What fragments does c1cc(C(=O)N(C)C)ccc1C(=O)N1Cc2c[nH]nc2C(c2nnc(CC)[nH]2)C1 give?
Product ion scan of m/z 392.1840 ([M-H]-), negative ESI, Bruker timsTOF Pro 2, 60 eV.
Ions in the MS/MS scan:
strong (>30%): 188.094 [C9H10N5-] 105.045 [C6H5N2-]
medium (5-30%): 200.093 [C10H10N5-] 161.083 [C8H9N4-] 135.067 [C6H7N4-] 120.058 [C6H6N3-] 106.040 [C5H4N3-] 91.029 [C5H3N2-]
Collision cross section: 208.2
